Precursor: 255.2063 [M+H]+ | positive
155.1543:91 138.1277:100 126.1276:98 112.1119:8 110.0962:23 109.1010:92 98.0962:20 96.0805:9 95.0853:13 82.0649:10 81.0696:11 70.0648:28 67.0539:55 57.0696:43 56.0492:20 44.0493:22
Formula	C14H26N2O2
Fragments	155.1543 C9H19N2+, 138.1277 C9H16N+, 126.1276 C8H16N+, 109.1010 C8H13+, 67.0539 C5H7+
Diagnostic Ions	57.0696 = butyl cation
Groups	secondary amine; carbamate; piperidine
Smiles	CC(C)(C)OC(=O)N1CCCC2(CCNCC2)C1
Instrument	Orbitrap ID-X
Collision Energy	60% (normalized)
